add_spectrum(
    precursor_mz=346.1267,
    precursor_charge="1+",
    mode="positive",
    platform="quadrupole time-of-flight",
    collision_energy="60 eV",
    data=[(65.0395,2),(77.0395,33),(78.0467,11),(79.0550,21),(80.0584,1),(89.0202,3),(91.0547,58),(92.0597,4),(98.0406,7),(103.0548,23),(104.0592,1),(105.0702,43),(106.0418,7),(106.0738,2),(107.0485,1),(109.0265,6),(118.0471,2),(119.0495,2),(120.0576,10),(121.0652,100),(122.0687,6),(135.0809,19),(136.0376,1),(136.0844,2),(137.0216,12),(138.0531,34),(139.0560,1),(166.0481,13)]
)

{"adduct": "[M+H]+", "formula": "C16H18F3NO4", "fragments": "121.0652 C8H9O+, 105.0702 C8H9+, 91.0547 C7H7+", "smiles": "COc1cccc(CCC(=O)N2CC(C(=O)O)C(C(F)(F)F)C2)c1"}
